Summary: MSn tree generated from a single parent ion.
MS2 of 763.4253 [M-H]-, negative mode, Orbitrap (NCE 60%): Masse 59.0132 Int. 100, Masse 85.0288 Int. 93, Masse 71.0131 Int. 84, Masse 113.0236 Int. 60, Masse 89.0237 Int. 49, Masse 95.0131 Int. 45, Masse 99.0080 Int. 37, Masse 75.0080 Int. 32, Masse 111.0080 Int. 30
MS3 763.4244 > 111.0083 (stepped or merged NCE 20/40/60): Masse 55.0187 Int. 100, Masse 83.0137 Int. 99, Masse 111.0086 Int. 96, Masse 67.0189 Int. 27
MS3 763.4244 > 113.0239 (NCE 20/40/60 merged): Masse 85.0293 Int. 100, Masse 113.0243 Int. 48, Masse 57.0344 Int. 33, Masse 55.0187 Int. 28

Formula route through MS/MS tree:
C41H63O13- -(C36H60O10)-> C5H3O3-
C41H63O13- -(C36H58O10)-> C5H5O3-
FORMULA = C41H64O13
SMILES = CC1(C)CCC2(C(=O)O)CCC3(C)C(=CCC4C5(C)CCC(OC6OC(C(=O)O)C(O)C(OC7OCC(O)C(O)C7O)C6O)C(C)(C)C5CCC43C)C2C1
NAME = Momordin Ic
